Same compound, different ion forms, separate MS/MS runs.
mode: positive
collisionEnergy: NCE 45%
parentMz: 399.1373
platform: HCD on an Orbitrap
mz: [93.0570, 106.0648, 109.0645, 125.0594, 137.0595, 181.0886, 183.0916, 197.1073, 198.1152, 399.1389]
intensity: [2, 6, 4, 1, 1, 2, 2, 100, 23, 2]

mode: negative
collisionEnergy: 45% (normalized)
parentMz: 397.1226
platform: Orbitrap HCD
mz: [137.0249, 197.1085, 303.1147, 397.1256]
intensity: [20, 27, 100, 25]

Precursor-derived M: 398.1300 from 399.1373 as [M+H]+, 398.1299 from 397.1226 as [M-H]-.
{"formula": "C21H22N2O4S", "fragments": "from the [M+H]+ precursor, 197.1073 C13H13N2+; 109.0645 C7H9O+; 106.0648 C7H8N+", "smiles": "c1cc(CCc2ccccn2)cc(NS(=O)(=O)c2cc(OC)ccc2OC)c1", "name": "2,5-dimethoxy-N-[3-(2-pyridin-2-ylethyl)phenyl]benzenesulfonamide"}
